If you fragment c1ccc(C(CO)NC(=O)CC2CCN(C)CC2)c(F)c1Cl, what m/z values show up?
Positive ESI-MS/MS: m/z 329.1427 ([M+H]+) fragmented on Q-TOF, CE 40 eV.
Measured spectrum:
# Major, >30%
96.0811 / 140.1073
# Moderate, 5-30%
83.0495 / 126.0917 / 173.0168
# Minor, <5%
112.1124 / 125.0156 / 155.0066
CCS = 174.1
